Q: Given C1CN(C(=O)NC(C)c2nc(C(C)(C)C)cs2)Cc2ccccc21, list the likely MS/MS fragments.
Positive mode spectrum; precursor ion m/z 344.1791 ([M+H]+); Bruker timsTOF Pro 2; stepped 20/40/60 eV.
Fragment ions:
strong (>30%): 168.085 [C9H14NS+] 211.091 [C10H15N2OS+]
medium (5-30%): 134.097 [C9H12N+] 142.066 [C10H8N+] 152.054 [C8H10NS+] 153.061 [C8H11NS+] 160.076 [C10H10NO+] 344.180 [C19H26N3OS+]
weak (<5%): 112.022 [C5H6NS+] 115.055 [C9H7+] 117.069 [C9H9+] 138.038 [C7H8NS+]
CCS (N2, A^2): 186.6
